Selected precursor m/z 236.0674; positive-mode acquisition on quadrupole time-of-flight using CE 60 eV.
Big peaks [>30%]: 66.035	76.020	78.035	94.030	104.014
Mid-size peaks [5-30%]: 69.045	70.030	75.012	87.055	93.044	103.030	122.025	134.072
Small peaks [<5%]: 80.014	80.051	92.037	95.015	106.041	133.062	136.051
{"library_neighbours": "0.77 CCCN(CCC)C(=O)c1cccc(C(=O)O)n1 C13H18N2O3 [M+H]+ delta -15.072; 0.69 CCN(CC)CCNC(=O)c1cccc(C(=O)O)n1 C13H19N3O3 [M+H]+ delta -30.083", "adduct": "[M+H-NH3]+", "formula": "C10H12N4O4", "smiles": "NC(=O)NCCNC(=O)c1cccc(C(=O)O)n1"}
